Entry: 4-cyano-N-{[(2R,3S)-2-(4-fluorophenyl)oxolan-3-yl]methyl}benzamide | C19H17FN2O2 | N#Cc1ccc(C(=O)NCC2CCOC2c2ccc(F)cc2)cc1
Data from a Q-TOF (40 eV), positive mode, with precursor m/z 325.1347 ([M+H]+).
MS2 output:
{102.035, 14%}
{109.046, 5%}
{130.030, 100%}
{133.046, 7%}
{135.061, 3%}
{141.071, 2%}
{145.046, 3%}
{146.053, 44%}
{159.059, 4%}
{161.077, 23%}
Collision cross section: 183.0
